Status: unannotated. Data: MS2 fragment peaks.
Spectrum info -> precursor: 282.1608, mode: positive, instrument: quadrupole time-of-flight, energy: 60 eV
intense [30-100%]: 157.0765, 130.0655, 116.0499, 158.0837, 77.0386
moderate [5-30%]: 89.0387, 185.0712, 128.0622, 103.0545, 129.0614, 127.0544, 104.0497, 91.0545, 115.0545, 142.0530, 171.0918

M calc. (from [M+H]+): 282.1608 - 1.0073 = 281.1535 Da
Even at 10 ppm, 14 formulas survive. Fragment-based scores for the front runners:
C17H19N3O +2.5 ppm, 97%
C7H17F2N9O +4.0 ppm, 79%
C7H20FN9S -4.0 ppm, 78%
C10H16FN9 +8.0 ppm, 93%
C14H23N3OS -9.5 ppm, 70%
In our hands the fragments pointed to C17H19N3O: +2.5 ppm, RDBE 10.
Diagnostic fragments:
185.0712 C11H9N2O+, loss of C6H11N
158.0837 C10H10N2+, loss of C7H10NO
157.0765 C10H9N2+, loss of C7H11NO
104.0497 C7H6N+, loss of C10H14N2O
77.0386 C6H5+, loss of C11H15N3O; phenyl
Verdict: 1-(1-methyl-3-phenyl-1H-pyrazole-5-carbonyl)-1-azaspiro[3.3]heptane, formula C17H19N3O, SMILES Cn1nc(-c2ccccc2)cc1C(=O)N1CCC12CCC2.
